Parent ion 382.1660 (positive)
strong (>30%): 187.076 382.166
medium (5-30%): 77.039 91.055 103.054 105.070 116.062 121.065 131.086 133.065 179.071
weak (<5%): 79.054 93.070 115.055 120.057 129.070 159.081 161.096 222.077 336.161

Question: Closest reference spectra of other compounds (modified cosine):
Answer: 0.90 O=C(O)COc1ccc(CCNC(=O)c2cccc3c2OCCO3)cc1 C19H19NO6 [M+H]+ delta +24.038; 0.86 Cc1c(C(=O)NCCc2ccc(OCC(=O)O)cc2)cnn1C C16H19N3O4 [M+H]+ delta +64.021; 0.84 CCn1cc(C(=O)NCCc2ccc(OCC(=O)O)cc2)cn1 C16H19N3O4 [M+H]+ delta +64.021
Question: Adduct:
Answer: [M+H]+
Question: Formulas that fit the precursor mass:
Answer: C22H23NO5 (+2.9 ppm), C14H28ClN5O3S (-3.7 ppm), C14H25ClF5N3O (-5.0 ppm), C15H28NO8P (+9.1 ppm); 85 CHNOPSFCl formulas within 10 ppm
Question: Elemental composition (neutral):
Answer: C22H23NO5
Question: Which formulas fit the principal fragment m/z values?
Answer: 187.076 C12H11O2+, 179.071 C10H11O3+, 131.086 C10H11+, 121.065 C8H9O+, 103.054 C8H7+
Question: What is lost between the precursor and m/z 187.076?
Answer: C10H13NO3
Question: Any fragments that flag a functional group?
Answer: 91.055 = benzyl/tropylium; 77.039 = phenyl
Question: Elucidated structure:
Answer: Cc1ccc(C)c2c(C)c(C(=O)NCCc3ccc(OCC(=O)O)cc3)oc12
Question: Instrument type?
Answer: Bruker timsTOF Pro 2
Question: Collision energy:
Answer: stepped 20/40/60 eV
Question: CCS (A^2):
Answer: 187.1
